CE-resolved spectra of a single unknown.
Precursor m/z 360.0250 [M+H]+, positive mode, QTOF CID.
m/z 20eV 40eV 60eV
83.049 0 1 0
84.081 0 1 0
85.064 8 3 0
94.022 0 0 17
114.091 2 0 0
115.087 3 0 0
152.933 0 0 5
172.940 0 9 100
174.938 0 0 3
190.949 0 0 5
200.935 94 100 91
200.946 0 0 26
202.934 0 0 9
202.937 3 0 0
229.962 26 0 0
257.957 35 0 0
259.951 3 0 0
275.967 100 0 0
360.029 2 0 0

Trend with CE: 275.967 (C9H8BrFNO3+) dominant early, 172.940 (C6H3BrF+) dominant late.
{"formula": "C14H15BrFNO4", "smiles": "O=C(O)CN(C(=O)c1cc(Br)ccc1F)C1CCOCC1"}
